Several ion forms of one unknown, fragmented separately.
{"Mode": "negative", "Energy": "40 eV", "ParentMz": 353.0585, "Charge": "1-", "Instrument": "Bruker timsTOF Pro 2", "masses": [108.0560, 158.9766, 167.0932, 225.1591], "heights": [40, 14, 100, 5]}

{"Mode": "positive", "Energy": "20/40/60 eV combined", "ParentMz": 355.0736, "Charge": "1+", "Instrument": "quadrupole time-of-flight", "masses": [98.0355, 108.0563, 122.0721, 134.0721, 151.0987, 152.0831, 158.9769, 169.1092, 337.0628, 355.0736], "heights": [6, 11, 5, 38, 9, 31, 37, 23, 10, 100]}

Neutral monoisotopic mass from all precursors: 354.0658 from 353.0585 as [M-H]-, 354.0663 from 355.0736 as [M+H]+.
{"formula": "C15H16Cl2N4O2", "fragments": "from the [M-H]- precursor, 167.0932 C7H11N4O-, 158.9766 C7H5Cl2-, 108.0560 C5H6N3-", "smiles": "Clc1c(Cl)cccc1CC(=O)NCC1CCC(c2ncn[nH]2)O1"}
